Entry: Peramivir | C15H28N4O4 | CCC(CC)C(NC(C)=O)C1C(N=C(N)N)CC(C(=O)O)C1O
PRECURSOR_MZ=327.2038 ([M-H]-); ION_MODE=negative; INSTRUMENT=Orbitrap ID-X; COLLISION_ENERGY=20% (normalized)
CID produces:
minor (≤ 5 %): [41.9981 65.0391 109.0289 168.0768 224.1646 267.1701]
intermediate (5–30 %): [83.0497 140.1074 142.0615 147.1171 191.1068 206.1650 268.1547 309.1921]
dominant (> 30 %): [58.0293 165.1276 250.1546 285.1809 327.2025]
